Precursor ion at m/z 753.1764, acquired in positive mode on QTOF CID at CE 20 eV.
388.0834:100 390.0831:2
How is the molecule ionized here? [2M+Na]+
Q: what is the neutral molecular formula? C17H19NO6S
Which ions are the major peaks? 388.0834 C17H19NNaO6S+
